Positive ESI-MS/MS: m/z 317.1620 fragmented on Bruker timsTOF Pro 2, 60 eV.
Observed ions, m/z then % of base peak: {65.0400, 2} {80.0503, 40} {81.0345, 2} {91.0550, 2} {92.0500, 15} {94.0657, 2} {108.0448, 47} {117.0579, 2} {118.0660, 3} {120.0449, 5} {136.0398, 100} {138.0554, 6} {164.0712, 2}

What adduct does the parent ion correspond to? [M+H]+. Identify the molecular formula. C16H20N4O3. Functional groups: amide; alcohol; pyridine; pyrazole. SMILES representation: CCOc1nc(C)ccc1C(=O)NC1CC(O)C1n1cccn1.
